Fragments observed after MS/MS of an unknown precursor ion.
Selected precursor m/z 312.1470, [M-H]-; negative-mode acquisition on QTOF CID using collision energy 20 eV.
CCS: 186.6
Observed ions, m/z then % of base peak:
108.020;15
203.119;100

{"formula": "C16H19N5O2", "smiles": "O=C(Nc1ccccc1)C1CCCN(C(=O)Nc2cn[nH]c2)C1"}
